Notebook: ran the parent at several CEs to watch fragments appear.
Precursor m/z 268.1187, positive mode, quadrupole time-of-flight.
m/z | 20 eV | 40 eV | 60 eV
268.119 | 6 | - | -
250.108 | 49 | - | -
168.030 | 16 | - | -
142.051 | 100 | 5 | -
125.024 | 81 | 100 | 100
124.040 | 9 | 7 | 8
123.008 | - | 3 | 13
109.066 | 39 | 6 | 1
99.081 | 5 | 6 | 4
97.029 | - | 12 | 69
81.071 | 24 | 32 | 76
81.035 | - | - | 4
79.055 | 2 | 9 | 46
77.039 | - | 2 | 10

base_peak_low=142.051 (C6H8NO3+); base_peak_high=125.024 (C6H5O3+)
{"adduct": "[M+H]+", "fragments": "250.108 C13H16NO4+; 168.030 C7H6NO4+; 142.051 C6H8NO3+; 125.024 C6H5O3+; 123.008 C6H3O3+; 109.066 C7H9O+; 97.029 C5H5O2+; 81.071 C6H9+", "formula": "C13H17NO5", "smiles": "O=C(O)c1occc1CNC(=O)C1(O)CCCCC1"}
